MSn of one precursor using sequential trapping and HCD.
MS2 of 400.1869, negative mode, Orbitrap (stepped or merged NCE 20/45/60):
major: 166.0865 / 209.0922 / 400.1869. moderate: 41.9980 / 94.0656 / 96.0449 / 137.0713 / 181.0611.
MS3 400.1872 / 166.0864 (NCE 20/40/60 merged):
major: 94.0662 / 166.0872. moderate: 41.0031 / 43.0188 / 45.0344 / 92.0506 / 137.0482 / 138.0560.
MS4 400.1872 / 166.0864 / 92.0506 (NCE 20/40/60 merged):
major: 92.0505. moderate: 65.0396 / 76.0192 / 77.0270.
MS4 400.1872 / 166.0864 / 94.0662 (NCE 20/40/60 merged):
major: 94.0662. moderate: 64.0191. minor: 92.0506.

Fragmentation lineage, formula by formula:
C21H26N3O5-, minus C12H14N2O3 gives C9H12NO2-, minus C3H6O2 gives C6H6N-
C21H26N3O5-, minus C12H14N2O3 gives C9H12NO2-, minus C3H4O2 gives C6H8N-
1. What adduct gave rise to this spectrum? [M-H]-
2. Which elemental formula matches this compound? C21H27N3O5
3. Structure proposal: CCOC(=O)c1c(C)[nH]c(C(=O)N2CCCC(C(=O)NCc3ccco3)C2)c1C
4. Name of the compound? ETHYL 5-(3-{[(FURAN-2-YL)METHYL]CARBAMOYL}PIPERIDINE-1-CARBONYL)-2,4-DIMETHYL-1H-PYRROLE-3-CARBOXYLATE
